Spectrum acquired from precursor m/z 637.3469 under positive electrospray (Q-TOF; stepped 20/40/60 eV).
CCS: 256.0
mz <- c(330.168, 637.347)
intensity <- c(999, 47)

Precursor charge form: [2M+Na]+
Anyone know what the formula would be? C17H25NO4
Precursor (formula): C34H50N2NaO8+
Give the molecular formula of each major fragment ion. 330.168 C17H25NNaO4+
